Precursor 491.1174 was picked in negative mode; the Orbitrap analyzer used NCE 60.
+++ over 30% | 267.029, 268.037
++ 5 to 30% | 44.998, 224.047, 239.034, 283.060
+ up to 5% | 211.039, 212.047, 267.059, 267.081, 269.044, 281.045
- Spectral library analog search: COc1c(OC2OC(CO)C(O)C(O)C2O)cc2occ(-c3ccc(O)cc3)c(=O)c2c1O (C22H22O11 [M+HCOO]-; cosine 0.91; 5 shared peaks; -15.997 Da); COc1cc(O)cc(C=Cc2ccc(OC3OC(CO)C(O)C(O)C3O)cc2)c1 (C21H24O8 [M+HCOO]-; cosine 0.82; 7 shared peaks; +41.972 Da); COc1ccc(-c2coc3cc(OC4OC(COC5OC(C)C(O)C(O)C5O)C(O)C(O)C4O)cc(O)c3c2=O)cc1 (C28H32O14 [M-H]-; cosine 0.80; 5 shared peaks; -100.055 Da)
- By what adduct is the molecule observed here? [M+HCOO]-
- Candidate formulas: C24H16F2N4O3 (+0.3 ppm), C23H23FO6S (-1.7 ppm), C22H22O10 (-4.7 ppm); 159 CHNOPSFCl formulas within 5 ppm
- Which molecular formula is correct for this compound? C22H22O10
- Give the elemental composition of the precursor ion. C23H23O12-
- Which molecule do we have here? Oroxylin 7-O-glucoside
- Report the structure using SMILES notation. COc1c(OC2OC(CO)C(O)C(O)C2O)cc2oc(-c3ccccc3)cc(=O)c2c1O
